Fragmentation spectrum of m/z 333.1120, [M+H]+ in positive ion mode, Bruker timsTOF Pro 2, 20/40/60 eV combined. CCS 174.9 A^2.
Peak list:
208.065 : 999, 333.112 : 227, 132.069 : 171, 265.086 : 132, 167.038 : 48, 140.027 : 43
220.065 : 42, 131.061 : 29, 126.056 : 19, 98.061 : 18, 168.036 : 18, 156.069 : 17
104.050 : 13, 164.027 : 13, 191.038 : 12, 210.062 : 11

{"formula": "C16H17ClN4O2", "smiles": "Cc1cc(NC(=O)CNC(=O)C2CC2)n(-c2cccc(Cl)c2)n1"}
